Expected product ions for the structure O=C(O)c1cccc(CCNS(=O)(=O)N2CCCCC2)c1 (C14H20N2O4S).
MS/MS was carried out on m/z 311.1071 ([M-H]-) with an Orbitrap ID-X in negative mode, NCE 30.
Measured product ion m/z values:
strong (>30%): 118.0658
medium (5-30%): 63.9620 116.0502 134.0369 162.0556 182.0276
weak (<5%): 134.0606 135.0447
